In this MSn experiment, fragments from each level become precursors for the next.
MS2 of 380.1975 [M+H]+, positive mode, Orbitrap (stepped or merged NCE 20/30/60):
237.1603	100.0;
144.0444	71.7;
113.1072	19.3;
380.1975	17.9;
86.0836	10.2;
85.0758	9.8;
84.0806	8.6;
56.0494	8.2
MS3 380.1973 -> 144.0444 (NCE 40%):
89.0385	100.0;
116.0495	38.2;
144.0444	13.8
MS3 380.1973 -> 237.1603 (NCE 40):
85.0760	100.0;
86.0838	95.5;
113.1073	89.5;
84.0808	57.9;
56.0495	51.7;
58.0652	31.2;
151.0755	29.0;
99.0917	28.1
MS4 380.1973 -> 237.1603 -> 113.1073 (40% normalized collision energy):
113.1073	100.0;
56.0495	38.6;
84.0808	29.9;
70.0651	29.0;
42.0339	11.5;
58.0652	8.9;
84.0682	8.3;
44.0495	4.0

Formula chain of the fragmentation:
C22H26N3O3+ -(C13H20N2O2)-> C9H6NO+
C22H26N3O3+ -(C9H5NO)-> C13H21N2O2+ -(C7H8O2)-> C6H13N2+
Chemical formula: C22H25N3O3. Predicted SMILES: COc1ccc(OCCN2CCN(C(=O)c3cc4ccccc4[nH]3)CC2)cc1.
